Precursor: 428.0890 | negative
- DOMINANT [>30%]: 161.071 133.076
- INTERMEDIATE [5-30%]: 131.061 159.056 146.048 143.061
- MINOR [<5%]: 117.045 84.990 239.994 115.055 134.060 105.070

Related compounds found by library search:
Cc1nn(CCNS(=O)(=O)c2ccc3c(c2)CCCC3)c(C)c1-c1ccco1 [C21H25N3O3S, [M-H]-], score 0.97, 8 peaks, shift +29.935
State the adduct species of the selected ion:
[M-H]-
Formula:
C18H18F3N3O4S
Give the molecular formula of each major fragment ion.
161.071 C9H9N2O-, 133.076 C8H9N2-, 131.061 C8H7N2-
Double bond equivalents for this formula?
10
Output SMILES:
Cc1nn(CCNS(=O)(=O)c2ccc(OC(F)(F)F)cc2)c(C)c1-c1ccco1
Which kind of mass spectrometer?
Orbitrap ID-X
Which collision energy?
60% (normalized)
